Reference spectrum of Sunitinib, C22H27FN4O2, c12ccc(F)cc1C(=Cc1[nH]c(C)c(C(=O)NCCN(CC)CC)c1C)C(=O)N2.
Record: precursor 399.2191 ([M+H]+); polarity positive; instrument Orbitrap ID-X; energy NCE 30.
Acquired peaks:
326.1295;71% [C18H17FN3O2+]|283.0874;100% [C16H12FN2O2+]|117.1384;4% [C6H17N2+]|100.1119;3% [C6H14N+]
